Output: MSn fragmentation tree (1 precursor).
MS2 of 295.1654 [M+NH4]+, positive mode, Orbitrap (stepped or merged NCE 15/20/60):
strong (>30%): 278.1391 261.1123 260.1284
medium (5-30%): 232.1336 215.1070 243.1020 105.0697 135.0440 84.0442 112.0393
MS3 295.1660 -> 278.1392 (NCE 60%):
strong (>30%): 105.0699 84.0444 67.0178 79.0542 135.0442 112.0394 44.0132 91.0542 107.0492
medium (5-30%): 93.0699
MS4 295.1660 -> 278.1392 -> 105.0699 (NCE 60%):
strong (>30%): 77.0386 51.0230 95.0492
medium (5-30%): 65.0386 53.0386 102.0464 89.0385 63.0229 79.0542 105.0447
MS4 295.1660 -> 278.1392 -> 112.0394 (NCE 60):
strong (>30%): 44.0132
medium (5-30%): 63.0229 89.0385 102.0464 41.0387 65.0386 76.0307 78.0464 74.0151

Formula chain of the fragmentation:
C15H23N2O4+ -(H3N)-> C15H20NO4+ -(C7H11NO4)-> C8H9+
C15H23N2O4+ -(H3N)-> C15H20NO4+ -(C10H14O2)-> C5H6NO2+
FORMULA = C15H19NO4
SMILES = CC(=CC(=O)CC12C(=O)OC3(C)CCC1CC32)C(N)=O
NAME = Pinthunamide
